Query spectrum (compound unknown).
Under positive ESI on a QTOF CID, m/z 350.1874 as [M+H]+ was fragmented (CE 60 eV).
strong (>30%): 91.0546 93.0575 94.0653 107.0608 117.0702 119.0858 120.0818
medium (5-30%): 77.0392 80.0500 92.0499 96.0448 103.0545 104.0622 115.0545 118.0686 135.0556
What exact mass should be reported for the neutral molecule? 349.1790. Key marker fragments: 91.0546 = benzyl/tropylium, 77.0392 = phenyl. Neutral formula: C21H23N3O2. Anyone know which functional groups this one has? amide; benzene ring; pyridine. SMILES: CCc1ccc(CN(Cc2cccnc2)C(=O)c2oc(C)nc2C)cc1.
